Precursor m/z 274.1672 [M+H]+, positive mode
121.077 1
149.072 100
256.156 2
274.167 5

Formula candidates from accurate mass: C6H21ClFN9 (+2.5 ppm), C12H24N3O2P (-2.5 ppm), C14H19N5O (+3.5 ppm), C8H21F2N5O3 (-4.8 ppm), C13H23NO5 (+8.4 ppm); 10 CHNOPSFCl formulas within 10 ppm. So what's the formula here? C14H19N5O. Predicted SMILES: CC(C)n1cc(NC(=O)c2cccnc2N(C)C)cn1. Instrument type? Bruker timsTOF Pro 2. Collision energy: 20 eV. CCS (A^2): 171.6.
